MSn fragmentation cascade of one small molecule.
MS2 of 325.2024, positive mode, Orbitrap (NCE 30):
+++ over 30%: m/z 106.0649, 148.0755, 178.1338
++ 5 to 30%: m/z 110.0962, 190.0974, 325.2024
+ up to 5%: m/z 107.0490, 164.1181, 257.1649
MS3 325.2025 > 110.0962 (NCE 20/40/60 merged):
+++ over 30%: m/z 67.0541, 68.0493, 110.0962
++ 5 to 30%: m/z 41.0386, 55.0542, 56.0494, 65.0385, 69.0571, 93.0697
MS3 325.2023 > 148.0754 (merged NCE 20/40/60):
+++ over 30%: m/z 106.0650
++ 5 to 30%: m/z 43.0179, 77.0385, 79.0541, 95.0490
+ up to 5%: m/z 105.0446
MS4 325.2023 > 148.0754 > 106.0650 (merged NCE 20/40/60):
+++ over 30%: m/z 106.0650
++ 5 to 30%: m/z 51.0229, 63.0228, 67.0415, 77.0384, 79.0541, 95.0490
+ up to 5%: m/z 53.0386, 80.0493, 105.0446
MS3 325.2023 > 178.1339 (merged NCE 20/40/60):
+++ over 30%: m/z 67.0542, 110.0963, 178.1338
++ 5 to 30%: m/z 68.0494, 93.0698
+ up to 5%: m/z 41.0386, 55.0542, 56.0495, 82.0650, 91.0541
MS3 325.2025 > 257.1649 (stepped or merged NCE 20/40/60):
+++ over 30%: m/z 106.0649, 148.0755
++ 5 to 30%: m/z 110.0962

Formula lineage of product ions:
C19H25N4O+ -(C12H13N3O)-> C7H12N+
C19H25N4O+ -(C10H15N3)-> C9H10NO+ -(C2H2O)-> C7H8N+
C19H25N4O+ -(C9H9NO)-> C10H16N3+
C19H25N4O+ -(C3H4N2)-> C16H21N2O+
Adduct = [M+H]+
Formula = C19H24N4O
Smiles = CC(=O)Nc1ccc(CN2C3CCC2CC(n2cccn2)C3)cc1
